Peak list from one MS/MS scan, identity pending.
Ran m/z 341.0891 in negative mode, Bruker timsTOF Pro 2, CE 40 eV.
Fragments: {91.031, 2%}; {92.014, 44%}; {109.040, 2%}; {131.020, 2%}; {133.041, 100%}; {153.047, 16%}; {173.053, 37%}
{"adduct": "[M-H]-", "formula": "C14H16F2N4O2S", "name": "1-[6-(2,2-difluoroethoxy)pyridin-2-yl]-3-[2-(1,3-thiazol-2-yl)propyl]urea", "smiles": "CC(CNC(=O)Nc1cccc(OCC(F)F)n1)c1nccs1"}
